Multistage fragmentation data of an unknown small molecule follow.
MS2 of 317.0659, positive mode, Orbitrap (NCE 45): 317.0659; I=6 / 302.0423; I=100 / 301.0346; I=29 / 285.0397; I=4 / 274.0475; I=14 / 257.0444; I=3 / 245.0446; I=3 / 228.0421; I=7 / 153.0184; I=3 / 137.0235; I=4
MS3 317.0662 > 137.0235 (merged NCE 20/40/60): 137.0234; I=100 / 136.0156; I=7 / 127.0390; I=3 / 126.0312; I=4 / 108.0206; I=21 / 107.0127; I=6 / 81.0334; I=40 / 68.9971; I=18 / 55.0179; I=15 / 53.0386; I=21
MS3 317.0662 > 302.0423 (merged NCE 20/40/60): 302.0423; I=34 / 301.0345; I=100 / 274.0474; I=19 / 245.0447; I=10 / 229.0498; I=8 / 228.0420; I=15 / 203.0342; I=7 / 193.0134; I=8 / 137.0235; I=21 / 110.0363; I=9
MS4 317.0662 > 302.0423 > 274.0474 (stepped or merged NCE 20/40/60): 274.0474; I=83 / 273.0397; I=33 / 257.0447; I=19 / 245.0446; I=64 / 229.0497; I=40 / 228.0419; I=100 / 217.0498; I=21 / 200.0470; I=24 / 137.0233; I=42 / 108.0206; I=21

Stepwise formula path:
C16H13O7+ -(CH3)-> C15H10O7+ -(CO)-> C14H10O6+
- Determine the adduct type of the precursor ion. [M+H]+
- what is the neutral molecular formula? C16H12O7
- Natural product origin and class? Shikimates and Phenylpropanoids > Flavonoids > Flavonols
- Molecule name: 3-O-Methylquercetin
- Predicted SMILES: COc1c(-c2ccc(O)c(O)c2)oc2cc(O)cc(O)c2c1=O
- Family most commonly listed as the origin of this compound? Asteraceae
